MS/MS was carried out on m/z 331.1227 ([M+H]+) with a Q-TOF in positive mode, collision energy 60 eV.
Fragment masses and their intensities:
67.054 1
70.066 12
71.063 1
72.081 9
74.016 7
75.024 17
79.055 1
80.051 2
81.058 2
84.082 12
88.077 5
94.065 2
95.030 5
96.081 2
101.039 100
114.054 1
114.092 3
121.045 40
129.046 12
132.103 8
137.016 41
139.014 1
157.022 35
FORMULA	C15H20ClFN2O3
RDBE	6
GROUPS	alcohol; urea; benzene ring; morpholine; aryl fluoride; aryl chloride
NAME	N-[1-(2-chloro-6-fluorophenyl)ethyl]-2-(hydroxymethyl)-6-methylmorpholine-4-carboxamide
SMILES	C(O)C1CN(C(=O)NC(C)c2c(F)cccc2Cl)CC(C)O1
